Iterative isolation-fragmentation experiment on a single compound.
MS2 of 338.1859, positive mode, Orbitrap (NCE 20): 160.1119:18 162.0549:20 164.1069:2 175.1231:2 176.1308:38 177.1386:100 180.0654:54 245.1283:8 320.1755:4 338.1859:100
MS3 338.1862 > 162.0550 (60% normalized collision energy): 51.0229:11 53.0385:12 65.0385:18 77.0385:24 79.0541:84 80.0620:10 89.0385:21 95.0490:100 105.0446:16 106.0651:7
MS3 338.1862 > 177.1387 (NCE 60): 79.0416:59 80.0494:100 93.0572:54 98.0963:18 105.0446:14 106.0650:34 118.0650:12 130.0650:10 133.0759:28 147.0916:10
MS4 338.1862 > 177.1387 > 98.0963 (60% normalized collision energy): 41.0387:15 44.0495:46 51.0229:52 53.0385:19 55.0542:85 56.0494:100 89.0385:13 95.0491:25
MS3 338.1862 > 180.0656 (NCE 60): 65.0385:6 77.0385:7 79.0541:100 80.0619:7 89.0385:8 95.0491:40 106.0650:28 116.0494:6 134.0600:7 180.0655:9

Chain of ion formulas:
C20H24N3O2+ -(C11H16N2)-> C9H8NO2+
C20H24N3O2+ -(C9H7NO2)-> C11H17N2+ -(C5H5N)-> C6H12N+
{"adduct": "[M+H]+", "formula": "C20H23N3O2", "smiles": "O=C(c1ccc(C2CC2)[nH]c1=O)N1CCCCCC1c1ccncc1"}
